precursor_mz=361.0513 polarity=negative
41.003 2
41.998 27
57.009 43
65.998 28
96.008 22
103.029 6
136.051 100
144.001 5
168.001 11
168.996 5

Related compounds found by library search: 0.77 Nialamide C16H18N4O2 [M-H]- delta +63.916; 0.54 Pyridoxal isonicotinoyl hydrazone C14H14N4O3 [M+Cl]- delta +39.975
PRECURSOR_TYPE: [M-H]-
Possible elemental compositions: C16H12ClFN4O3 (+1.1 ppm), C12H13F2N4O5P (-1.6 ppm), C8H15F5N2O6S (+4.1 ppm); 72 CHNOPSFCl formulas within 5 ppm
What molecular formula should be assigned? C16H12ClFN4O3
What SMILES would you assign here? O=C(NNC1CC(=O)N(c2ccc(F)c(Cl)c2)C1=O)c1ccncc1
Which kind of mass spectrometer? Orbitrap ID-X
Which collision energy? NCE 60%
